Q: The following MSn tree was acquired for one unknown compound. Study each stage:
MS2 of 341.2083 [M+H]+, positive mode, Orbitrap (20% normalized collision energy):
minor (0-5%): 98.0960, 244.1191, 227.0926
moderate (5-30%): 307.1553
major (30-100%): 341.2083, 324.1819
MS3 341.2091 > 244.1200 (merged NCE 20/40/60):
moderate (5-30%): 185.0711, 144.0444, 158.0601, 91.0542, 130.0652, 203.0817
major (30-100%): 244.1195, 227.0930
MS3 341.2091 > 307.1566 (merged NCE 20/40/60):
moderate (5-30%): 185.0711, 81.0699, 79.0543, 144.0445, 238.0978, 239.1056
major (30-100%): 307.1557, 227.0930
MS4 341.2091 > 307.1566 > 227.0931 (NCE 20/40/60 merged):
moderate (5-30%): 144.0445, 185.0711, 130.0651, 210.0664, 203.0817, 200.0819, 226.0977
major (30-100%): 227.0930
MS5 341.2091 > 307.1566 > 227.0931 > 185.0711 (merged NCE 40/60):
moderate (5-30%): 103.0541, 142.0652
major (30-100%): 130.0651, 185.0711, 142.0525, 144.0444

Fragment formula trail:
C18H25N6O+ -(C6H11N)-> C12H14N5O+
C18H25N6O+ -(H6N2)-> C18H19N4O+ -(C6H8)-> C12H11N4O+ -(CH2N2)-> C11H9N2O+
{"formula": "C18H24N6O", "class": "Pyrimidines and pyrimidine derivatives", "smiles": "Cc1cccc(Nc2nc(NC3CCCCC3N)ncc2C(N)=O)c1"}
